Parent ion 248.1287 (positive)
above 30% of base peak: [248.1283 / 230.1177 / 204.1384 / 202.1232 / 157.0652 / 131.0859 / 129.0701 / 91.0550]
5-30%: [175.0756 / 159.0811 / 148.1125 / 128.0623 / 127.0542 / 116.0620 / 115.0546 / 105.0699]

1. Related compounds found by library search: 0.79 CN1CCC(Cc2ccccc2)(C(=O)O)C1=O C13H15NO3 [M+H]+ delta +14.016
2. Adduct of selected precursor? [M+H]+
3. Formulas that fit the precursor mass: C7H17N7OS (-0.4 ppm), C14H17NO3 (+2.3 ppm), C9H17F4NO2 (+7.6 ppm), C12H14FN5 (-7.7 ppm); 9 CHNOPSFCl formulas within 10 ppm
4. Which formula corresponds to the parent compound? C14H17NO3
5. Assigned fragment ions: 230.1177 C14H16NO2+, 202.1232 C13H16NO+, 157.0652 C11H9O+, 131.0859 C10H11+, 129.0701 C10H9+
6. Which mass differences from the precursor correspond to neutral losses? H2O (water) to 230.1177; CH2O2 (formic acid (or H2O + CO)) to 202.1232
7. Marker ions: 91.0550 = benzyl/tropylium
8. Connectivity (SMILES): CCN1C(=O)CC(C(=O)O)C1c1cccc(C)c1
9. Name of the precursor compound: 1-ethyl-2-(3-methylphenyl)-5-oxopyrrolidine-3-carboxylic acid
10. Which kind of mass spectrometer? Bruker timsTOF Pro 2
11. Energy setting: 20/40/60 eV combined
12. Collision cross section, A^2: 158.2
